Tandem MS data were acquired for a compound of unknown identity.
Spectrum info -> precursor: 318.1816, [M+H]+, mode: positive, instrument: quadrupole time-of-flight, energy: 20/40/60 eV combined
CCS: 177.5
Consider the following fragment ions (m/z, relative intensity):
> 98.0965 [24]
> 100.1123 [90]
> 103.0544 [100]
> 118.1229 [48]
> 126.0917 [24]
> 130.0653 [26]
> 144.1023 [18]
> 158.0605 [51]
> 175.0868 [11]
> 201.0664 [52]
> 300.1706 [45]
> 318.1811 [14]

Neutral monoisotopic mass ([M+H]+): 318.1816 - 1.0073 = 317.1743 Da
Filtering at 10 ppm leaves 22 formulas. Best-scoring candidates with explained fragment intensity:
C17H23N3O3 +1.2 ppm, 100%
C10H20FN9O2 +6.1 ppm, 82%
C13H19N9O +9.7 ppm, 76%
The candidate C17H23N3O3 wins on explained fragment intensity; error +1.2 ppm, RDBE 8.
Here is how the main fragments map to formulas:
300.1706 C17H22N3O2+, loss of water (H2O)
201.0664 C11H9N2O2+, loss of C6H15NO
158.0605 C10H8NO+, loss of C7H16N2O2
118.1229 C6H16NO+, loss of C11H8N2O2
100.1123 C6H14N+, loss of C11H10N2O3
Portions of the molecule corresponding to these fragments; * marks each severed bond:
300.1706 *C(C)(C)CN(CC)C(=O)NCc1coc(-c2ccccc2)n1
201.0664 *C(=O)NCc1coc(-c2ccccc2)n1
158.0605 *Cc1coc(-c2ccccc2)n1
118.1229 *N(CC)CC(C)(C)O
Annotation: CCN(CC(C)(C)O)C(=O)NCc1coc(-c2ccccc2)n1, C17H23N3O3
